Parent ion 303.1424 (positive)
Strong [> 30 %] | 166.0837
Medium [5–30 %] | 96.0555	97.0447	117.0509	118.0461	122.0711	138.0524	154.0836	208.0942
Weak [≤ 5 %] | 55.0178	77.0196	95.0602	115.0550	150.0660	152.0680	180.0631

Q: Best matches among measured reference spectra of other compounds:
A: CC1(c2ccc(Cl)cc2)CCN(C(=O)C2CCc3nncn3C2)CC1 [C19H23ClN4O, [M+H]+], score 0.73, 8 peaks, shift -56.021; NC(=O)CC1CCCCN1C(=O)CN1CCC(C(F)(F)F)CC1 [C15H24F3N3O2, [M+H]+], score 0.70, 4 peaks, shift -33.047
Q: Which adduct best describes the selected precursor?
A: [M+H]+
Q: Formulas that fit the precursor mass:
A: C11H14N10O (-0.3 ppm), C13H17F3N4O (-1.1 ppm), C15H21ClF2N2 (-3.3 ppm), C14H22O7 (-4.7 ppm); 19 CHNOPSFCl formulas within 5 ppm
Q: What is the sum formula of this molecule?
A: C13H17F3N4O
Q: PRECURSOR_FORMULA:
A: C13H18F3N4O+
Q: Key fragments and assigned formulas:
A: 166.0837 C7H11F3N+, 154.0836 C6H11F3N+, 122.0711 C6H8N3+, 118.0461 C5H6F2N+, 97.0447 C6H6F+
Q: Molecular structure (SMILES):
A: O=C(C1CCc2nncn2C1)N1CCC(C(F)(F)F)CC1
Q: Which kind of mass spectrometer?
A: Orbitrap ID-X
Q: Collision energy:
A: 60% (normalized)
